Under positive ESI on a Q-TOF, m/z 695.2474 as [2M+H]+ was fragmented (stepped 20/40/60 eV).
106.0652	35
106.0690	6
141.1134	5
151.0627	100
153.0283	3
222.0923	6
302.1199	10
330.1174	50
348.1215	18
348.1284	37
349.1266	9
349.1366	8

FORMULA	C18H21NO4S
FRAGMENTS	302.1199 C17H20NO2S+, 106.0652 C7H8N+
SMILES	CC(C)(C)c1ccccc1S(=O)(=O)Nc1cccc(CC(=O)O)c1
